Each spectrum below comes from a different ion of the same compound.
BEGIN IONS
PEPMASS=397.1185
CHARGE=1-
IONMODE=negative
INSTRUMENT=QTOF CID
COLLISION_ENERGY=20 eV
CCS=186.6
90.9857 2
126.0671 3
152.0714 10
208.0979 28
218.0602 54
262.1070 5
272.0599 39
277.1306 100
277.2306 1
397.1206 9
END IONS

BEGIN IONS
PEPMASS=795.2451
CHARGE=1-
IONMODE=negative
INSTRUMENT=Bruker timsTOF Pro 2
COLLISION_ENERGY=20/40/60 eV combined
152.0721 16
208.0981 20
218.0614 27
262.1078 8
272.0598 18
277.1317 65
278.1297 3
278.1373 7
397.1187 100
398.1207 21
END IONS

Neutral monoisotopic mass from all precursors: 398.1258 from 397.1185 as [M-H]-, 398.1262 from 795.2451 as [2M-H]-.
1. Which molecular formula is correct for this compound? C16H22N4O6S
2. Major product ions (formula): from the [M-H]- precursor, 272.0599 C11H14NO5S-; 218.0602 C7H12N3O3S-; 208.0979 C11H14NO3-; 152.0714 C8H10NO2-; 126.0671 C5H8N3O-
3. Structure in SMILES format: COc1cc(NC(=O)C(C)S(=O)(=O)c2nnc(O)n2CCC)ccc1OC
4. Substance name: N-(3,4-dimethoxyphenyl)-2-[(5-hydroxy-4-propyl-4H-1,2,4-triazol-3-yl)sulfonyl]propanamide
